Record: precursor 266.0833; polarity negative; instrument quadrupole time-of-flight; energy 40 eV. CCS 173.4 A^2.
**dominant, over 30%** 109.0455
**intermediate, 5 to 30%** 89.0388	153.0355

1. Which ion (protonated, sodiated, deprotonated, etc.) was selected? [M-H]-
2. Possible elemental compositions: C13H14FNO4 (-0.4 ppm), C16H13NO3 (+3.9 ppm), C8H18ClN5OS (-5.6 ppm); 23 CHNOPSFCl formulas within 10 ppm
3. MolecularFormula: C13H14FNO4
4. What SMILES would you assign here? Cc1ccc(C(=O)N2CCOCC2C(=O)O)cc1F
